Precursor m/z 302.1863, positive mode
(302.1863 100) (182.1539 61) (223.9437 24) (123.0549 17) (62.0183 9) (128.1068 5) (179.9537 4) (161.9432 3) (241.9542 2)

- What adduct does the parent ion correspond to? [M+H]+
- What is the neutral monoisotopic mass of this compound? 301.1790
- Give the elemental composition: C17H23N3O2
- Main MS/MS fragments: 182.1539 C11H20NO+, 128.1068 C7H14NO+
- Resolved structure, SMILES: N#Cc1ccnc(OCC2CCCN(CC3CCCO3)C2)c1
- Instrument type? Orbitrap ID-X
- Energy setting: NCE 20%
